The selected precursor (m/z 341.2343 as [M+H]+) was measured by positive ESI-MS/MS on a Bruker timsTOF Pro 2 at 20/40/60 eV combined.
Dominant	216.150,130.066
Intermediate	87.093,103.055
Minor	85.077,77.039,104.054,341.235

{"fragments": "216.150 C13H18N3+; 130.066 C9H8N+; 103.055 C8H7+; 87.093 C4H11N2+", "formula": "C20H28N4O", "groups": "tertiary amine; nitrile; urea; benzene ring; piperazine", "smiles": "CC(c1cccc(C#N)c1)N1CCN(C(=O)NC2CCCCC2)CC1"}
